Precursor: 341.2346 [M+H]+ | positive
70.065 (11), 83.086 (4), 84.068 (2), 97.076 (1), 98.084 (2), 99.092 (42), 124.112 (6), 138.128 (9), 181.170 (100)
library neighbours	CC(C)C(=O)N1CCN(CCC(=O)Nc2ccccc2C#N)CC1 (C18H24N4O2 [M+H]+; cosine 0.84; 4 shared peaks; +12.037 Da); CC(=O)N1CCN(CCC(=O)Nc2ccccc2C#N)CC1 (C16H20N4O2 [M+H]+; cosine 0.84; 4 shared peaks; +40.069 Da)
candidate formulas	C10H29FN10S (-2.4 ppm), C20H28N4O (+3.0 ppm), C16H33FO6 (+3.5 ppm); 20 CHNOPSFCl formulas within 10 ppm
formula	C20H28N4O
precursor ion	C20H29N4O+
groups	amide, tertiary amine, nitrile, benzene ring, piperazine
smiles	N#Cc1ccc(NC(=O)CCN2CCN(C3CCCCC3)CC2)cc1
instrument	Bruker timsTOF Pro 2
collision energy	40 eV
ccs	197.3
